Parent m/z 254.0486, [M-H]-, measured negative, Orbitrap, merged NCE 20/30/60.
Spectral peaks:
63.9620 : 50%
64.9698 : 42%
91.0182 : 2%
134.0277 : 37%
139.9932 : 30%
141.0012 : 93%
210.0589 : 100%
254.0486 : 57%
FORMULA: C11H13NO4S
SMILES: O=C(O)c1ccc(S(=O)(=O)N2CCCC2)cc1
